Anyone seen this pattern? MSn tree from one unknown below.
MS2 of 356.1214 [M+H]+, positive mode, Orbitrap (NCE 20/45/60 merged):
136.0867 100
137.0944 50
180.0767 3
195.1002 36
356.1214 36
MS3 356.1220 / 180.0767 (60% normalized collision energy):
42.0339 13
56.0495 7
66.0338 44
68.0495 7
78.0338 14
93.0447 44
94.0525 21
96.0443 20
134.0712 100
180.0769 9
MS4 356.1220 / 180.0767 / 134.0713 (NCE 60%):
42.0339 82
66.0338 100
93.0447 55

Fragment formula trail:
C16H17F3N3O3+, minus C8H7F3O gives C8H10N3O2+, minus CH2O2 gives C7H8N3+
Question: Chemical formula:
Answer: C16H16F3N3O3
Question: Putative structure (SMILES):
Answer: COC(=O)C1CCc2nnc(COc3cccc(C(F)(F)F)c3)n2C1
